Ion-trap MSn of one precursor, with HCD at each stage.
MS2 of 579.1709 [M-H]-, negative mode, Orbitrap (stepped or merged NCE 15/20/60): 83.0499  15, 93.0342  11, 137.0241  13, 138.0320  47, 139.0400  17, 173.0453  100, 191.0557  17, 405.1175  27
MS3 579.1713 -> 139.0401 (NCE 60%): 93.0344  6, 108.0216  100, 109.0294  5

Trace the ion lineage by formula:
C27H31O14- -(C20H24O11)-> C7H7O3-
Q: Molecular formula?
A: C27H32O14
Q: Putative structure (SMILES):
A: OC1C(O)CCC(O)C1(O)C(=O)OCc1cc(O)ccc1OC1OC(COC(=O)c2ccccc2)C(O)C(O)C1O
